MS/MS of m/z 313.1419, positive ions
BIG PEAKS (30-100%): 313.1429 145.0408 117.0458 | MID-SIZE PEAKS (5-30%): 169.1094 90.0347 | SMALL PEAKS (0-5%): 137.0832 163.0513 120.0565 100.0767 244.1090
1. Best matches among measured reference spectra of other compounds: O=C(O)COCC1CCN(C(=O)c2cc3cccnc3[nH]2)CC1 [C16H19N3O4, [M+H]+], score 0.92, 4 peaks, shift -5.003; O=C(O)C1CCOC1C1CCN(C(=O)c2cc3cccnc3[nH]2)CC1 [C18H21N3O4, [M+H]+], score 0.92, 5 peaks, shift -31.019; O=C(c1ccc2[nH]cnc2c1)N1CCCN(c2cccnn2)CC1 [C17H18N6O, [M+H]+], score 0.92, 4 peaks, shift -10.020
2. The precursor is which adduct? [M+H]+
3. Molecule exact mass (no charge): 312.1335
4. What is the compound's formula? C15H16N6O2
5. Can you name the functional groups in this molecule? amide, methoxy, pyridine, pyrrolidine
6. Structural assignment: COC1CC(c2ncn[nH]2)N(C(=O)c2cc3cnccc3[nH]2)C1
7. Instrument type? Bruker timsTOF Pro 2
8. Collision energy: stepped 20/40/60 eV
9. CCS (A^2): 175.3
